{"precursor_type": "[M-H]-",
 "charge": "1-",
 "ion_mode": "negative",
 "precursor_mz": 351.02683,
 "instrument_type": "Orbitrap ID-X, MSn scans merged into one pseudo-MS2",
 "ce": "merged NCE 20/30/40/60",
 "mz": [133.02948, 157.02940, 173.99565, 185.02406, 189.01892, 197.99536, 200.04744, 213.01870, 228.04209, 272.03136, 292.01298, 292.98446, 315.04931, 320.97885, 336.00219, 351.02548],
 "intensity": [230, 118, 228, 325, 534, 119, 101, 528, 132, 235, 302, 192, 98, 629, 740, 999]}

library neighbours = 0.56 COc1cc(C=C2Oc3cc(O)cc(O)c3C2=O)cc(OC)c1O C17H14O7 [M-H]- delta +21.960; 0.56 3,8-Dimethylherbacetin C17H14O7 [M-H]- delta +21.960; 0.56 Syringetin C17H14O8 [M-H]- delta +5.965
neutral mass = 352.0350
formula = C16H13ClO7
precursor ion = C16H12ClO7-
neutral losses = CH3 (a methyl radical) to 336.00219
class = Phenylpropanoids and polyketides > Isocoumarins and derivatives
smiles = COC1=C(Cl)C(C)(O)c2c(oc(=O)c3c(O)cc(OC)cc23)C1=O
name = (1R)-2-chloro-1,7-dihydroxy-3,9-dimethoxy-1-methylbenzo[c]chromene-4,6-dione
reported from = Rhizopycnis vagum
